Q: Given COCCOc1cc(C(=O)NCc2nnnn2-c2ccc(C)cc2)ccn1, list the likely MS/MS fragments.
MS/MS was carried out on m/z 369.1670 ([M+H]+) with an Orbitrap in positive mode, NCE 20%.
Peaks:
(59.0489;0.54) C3H7O+
(122.0235;0.23) C6H4NO2+
(145.0760;1.00) C9H9N2+
(151.0502;0.98) C7H7N2O2+
(177.0663;0.16) C9H9N2O2+
(180.0656;0.22) C9H10NO3+
(209.0926;0.24) C10H13N2O3+
(369.1688;0.42)
